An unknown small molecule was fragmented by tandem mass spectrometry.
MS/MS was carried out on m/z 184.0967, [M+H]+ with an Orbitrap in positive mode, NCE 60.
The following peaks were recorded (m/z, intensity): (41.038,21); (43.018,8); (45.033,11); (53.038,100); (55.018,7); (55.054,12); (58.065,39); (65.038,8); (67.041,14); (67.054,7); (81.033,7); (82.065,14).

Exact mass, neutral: 183.0895
Precursor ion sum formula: C9H14NO3+
Note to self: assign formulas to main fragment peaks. 82.065 C5H8N+, 67.041 C4H5N+, 65.038 C5H5+, 58.065 C3H8N+, 55.054 C4H7+, 53.038 C4H5+, 45.033 C2H5O+, 41.038 C3H5+
State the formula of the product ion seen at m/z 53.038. C4H5+
Precursor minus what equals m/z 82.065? C4H6O3
Identify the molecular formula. C9H13NO3
What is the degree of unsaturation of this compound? 4
Which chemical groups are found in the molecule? carboxylic acid; amide
Enter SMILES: O=C(O)C1(C(=O)NC2CC2)CCC1
Putative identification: 1-(cyclopropylcarbamoyl)cyclobutane-1-carboxylic acid
